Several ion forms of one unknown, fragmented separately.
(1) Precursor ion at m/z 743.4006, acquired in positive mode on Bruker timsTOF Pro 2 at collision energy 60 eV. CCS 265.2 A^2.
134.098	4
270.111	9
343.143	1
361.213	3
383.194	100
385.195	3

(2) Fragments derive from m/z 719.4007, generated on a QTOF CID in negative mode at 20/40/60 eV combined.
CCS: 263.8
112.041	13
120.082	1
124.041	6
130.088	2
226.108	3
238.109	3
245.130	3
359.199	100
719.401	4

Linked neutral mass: 360.2057 from 743.4006 as [2M+Na]+, 360.2040 from 719.4007 as [2M-H]-
formula	C20H28N2O4
fragments	from the [2M-H]- precursor, 359.199 C20H27N2O4-, 226.108 C11H16NO4-, 124.041 C6H6NO2-, 112.041 C5H6NO2-
smiles	CCCC(CNC(=O)C1CCC(=O)N(c2ccc(C)c(C)c2)C1)C(=O)O
name	2-({[1-(3,4-dimethylphenyl)-6-oxopiperidin-3-yl]formamido}methyl)pentanoic acid
